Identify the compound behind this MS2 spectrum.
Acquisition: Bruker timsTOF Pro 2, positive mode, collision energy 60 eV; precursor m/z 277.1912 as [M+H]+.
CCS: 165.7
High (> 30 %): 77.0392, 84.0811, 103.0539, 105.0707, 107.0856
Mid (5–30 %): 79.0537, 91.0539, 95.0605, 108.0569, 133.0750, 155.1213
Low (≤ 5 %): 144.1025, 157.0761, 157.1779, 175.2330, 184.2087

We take [M+H]+, so the intact neutral weighs 277.1912 - 1.0073 = 276.1839 Da.
8 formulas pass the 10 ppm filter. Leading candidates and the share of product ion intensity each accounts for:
C16H24N2O2 +0.5 ppm, 96%
C9H24N8S -2.0 ppm, 39%
C13H25FN2O3 -3.6 ppm, 56%
C9H21FN8O +6.1 ppm, 72%
C14H23F3N2 +9.4 ppm, 42%
Best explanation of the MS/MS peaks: C16H24N2O2 (+0.5 ppm, RDBE 6).
Identify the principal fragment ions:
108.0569 C7H8O+, loss of C9H17N2O
107.0856 C8H11+, loss of C8H14N2O2
105.0707 C8H9+, loss of C8H16N2O2
103.0539 C8H7+, loss of C8H18N2O2
95.0605 C5H7N2+, loss of C11H18O2
91.0539 C7H7+, loss of C9H18N2O2
84.0811 C5H10N+, loss of C11H15NO2; tetrahydropyridinium (piperidine type)
79.0537 C6H7+, loss of C10H18N2O2
77.0392 C6H5+, loss of C10H20N2O2; phenyl
Match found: C16H24N2O2 / Cc1ccc(OCCC(=O)N2CCCC(N)C2)cc1C
Because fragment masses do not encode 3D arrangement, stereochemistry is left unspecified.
